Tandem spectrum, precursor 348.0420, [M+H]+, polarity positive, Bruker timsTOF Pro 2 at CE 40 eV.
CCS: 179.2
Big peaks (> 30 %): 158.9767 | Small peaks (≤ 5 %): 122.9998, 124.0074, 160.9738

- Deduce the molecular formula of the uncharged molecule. C15H11Cl2N5O
- Compound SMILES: N#CCCn1cnc2c(cnn2Cc2ccc(Cl)cc2Cl)c1=O
